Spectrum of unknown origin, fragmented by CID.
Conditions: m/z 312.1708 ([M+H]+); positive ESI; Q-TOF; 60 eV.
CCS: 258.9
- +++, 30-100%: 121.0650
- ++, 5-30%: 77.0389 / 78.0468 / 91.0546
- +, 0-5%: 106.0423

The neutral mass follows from [M+H]+ as 312.1708 - 1.0073 = 311.1635 Da.
Within 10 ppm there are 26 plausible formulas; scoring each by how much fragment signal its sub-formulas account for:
C18H21N3O2 +0.5 ppm, 100%
C11H21N9S -1.7 ppm, 100%
C13H22ClN7 +3.2 ppm, 100%
Fragment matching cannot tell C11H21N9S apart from C18H21N3O2; the correct formula is C18H21N3O2 (+0.5 ppm, RDBE 10).
Going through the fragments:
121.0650 C8H9O+, loss of C10H13N3O; methoxybenzyl
91.0546 C7H7+, loss of C11H15N3O2; benzyl/tropylium
78.0468 C6H6+, loss of C12H16N3O2
77.0389 C6H5+, loss of C12H17N3O2; phenyl
Best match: c1cc(Cn2nccc2NC(=O)CC2C=CCC2)ccc1OC [C18H21N3O2]
